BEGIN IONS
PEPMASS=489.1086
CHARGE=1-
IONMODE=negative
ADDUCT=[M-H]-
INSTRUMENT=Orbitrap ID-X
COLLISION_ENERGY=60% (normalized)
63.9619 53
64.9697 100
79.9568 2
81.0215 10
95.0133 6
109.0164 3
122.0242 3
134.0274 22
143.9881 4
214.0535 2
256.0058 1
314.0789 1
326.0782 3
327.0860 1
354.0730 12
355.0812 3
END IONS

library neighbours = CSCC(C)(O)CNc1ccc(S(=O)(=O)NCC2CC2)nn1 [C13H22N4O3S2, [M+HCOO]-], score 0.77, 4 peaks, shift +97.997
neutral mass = 490.1174
candidate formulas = C16H25F2N2O11P (-1.1 ppm), C14H25F3O15 (+2.7 ppm), C24H21F3N2O4S (-3.1 ppm), C17H30O12S2 (-4.1 ppm); 242 CHNOPSFCl formulas within 5 ppm
formula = C24H21F3N2O4S
fragments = 134.0274 C4H8NO2S-; 64.9697 HO2S-; 63.9619 O2S-
smiles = O=C(Cn1cc(S(=O)(=O)N2CCCC2)ccc1=O)c1ccc(-c2cccc(C(F)(F)F)c2)cc1
name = TBOPP
